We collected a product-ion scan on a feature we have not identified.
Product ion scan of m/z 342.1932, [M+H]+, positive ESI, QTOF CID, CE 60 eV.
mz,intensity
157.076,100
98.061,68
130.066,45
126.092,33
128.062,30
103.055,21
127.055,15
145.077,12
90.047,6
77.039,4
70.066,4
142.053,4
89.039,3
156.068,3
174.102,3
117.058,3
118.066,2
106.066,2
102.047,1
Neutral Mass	341.1852
Precursor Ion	C18H24N5O2+
Fragments	157.076 C10H9N2+; 145.077 C9H9N2+; 142.053 C9H6N2+; 126.092 C7H12NO+; 98.061 C5H8NO+; 90.047 C7H6+; 77.039 C6H5+; 70.066 C4H8N+
Diagnostic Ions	77.039 = phenyl; 70.066 = pyrrolinium (proline/pyrrolidine immonium)
Formula	C18H23N5O2
Rdbe	10
Groups	lactam, urea, benzene ring, pyrazole
Smiles	O=C(NCCCN1CCCC1=O)NCc1ccc(-n2cccn2)cc1
Name	3-[3-(2-oxopyrrolidin-1-yl)propyl]-1-{[4-(1H-pyrazol-1-yl)phenyl]methyl}urea
